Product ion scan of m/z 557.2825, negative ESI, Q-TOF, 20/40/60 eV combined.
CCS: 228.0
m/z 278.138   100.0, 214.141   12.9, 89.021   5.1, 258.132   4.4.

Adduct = [2M-H]-
Formula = C13H20F3NO2
Smiles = C1C(C(F)(F)F)C(C(=O)O)CN1CC1CCCCC1
